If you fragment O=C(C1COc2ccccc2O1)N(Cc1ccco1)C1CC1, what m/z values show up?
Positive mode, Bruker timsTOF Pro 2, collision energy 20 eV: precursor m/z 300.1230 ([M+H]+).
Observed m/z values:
(70.0650,0.16); (81.0335,1.00); (98.0602,0.04); (107.0494,0.07); (135.0443,0.23); (204.1022,0.21); (232.0973,0.25); (300.1223,0.05)
CCS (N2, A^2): 164.2
